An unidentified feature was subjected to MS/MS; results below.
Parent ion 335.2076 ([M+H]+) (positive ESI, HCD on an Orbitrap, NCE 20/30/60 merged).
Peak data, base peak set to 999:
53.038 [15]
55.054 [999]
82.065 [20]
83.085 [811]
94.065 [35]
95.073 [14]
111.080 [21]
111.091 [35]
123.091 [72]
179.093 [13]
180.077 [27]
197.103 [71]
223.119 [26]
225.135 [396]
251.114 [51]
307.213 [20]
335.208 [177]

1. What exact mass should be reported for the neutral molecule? 334.2005
2. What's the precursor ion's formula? C17H27N4O3+
3. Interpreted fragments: 251.114 C11H15N4O3+, 225.135 C10H17N4O2+, 197.103 C8H13N4O2+, 94.065 C6H8N+, 83.085 C6H11+, 55.054 C4H7+
4. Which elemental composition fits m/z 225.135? C10H17N4O2+
5. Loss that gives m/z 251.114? C6H12
6. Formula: C17H26N4O3
7. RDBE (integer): 7
8. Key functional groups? ester; amide; piperidine
9. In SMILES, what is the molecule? C=CC(C)(CC)C(=O)N1CCC(c2nc(C(=O)OCC)n[nH]2)CC1
